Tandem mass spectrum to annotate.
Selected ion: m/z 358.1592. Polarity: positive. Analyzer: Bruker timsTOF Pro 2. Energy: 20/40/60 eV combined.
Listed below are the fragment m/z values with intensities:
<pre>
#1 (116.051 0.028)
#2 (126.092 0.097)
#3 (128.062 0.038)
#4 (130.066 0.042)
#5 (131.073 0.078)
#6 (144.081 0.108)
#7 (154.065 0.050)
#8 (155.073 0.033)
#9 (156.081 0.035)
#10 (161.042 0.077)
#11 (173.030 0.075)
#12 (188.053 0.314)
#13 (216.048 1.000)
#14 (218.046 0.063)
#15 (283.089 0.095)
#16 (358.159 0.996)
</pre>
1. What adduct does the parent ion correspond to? [M+H]+
2. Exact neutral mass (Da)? 357.1511
3. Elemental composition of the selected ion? C19H24N3O2S+
4. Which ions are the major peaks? 283.089 C16H15N2OS+; 216.048 C12H10NOS+; 188.053 C11H10NS+; 173.030 C10H7NS+; 126.092 C7H12NO+
5. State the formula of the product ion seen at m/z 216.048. C12H10NOS+
6. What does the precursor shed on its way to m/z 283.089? C3H9NO
7. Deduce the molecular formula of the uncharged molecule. C19H23N3O2S
8. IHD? 10
9. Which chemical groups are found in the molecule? amide, tertiary amine, benzene ring, morpholine, pyrrolidine, thiazole
10. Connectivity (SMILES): Cc1ccc(-c2nc(C(=O)N3CC4OCCN(C)C4C3)cs2)c(C)c1
11. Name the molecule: 4-[(4aS,7aR)-4-methyl-octahydropyrrolo[3,4-b][1,4]oxazine-6-carbonyl]-2-(2,4-dimethylphenyl)-1,3-thiazole
